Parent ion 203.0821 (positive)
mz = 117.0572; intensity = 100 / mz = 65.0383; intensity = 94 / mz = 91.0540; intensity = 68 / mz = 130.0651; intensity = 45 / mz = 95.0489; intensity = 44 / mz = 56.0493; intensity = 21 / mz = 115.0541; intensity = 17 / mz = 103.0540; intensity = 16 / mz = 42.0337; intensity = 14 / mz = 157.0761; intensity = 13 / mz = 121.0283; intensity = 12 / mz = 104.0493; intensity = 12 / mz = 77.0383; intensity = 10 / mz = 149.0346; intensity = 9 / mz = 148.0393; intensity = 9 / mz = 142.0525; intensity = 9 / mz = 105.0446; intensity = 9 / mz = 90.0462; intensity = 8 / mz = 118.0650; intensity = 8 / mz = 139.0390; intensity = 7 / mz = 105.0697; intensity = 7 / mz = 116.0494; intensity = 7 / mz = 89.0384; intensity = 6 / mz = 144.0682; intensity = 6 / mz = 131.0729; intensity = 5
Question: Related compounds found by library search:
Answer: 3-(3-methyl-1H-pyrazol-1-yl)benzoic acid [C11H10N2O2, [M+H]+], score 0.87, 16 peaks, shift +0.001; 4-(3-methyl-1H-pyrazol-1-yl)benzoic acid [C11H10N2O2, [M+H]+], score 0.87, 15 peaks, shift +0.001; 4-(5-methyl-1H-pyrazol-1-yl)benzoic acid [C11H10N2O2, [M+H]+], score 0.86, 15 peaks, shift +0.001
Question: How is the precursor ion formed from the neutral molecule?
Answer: [M+H]+
Question: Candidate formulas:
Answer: C6H13F3N2S (-1.6 ppm), C8H11FN2O3 (-2.7 ppm), C11H10N2O2 (+2.9 ppm)
Question: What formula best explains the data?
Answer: C11H10N2O2
Question: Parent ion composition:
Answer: C11H11N2O2+
Question: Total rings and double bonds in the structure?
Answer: 8
Question: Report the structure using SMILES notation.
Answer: Cc1cnn(-c2ccc(C(=O)O)cc2)c1
Question: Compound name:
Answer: 4-(4-methyl-1H-pyrazol-1-yl)benzoic acid
Question: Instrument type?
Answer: Orbitrap ID-X
Question: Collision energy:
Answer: NCE 60
